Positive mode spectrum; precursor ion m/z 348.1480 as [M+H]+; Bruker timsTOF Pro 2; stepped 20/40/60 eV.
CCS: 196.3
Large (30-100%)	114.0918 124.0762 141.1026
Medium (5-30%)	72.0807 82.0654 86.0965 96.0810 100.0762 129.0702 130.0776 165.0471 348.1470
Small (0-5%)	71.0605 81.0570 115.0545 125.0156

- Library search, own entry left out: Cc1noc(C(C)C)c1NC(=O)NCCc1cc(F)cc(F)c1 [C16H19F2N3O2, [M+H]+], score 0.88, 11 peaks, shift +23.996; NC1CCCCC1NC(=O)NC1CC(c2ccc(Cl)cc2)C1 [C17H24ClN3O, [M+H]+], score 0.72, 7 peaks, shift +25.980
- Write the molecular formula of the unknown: C18H22ClN3O2
- Assigned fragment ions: 141.1026 C7H13N2O+; 124.0762 C7H10NO+; 100.0762 C5H10NO+
- What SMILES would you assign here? C1C(NC(=O)Nc2c(C)noc2C(C)C)CC1c1ccc(Cl)cc1
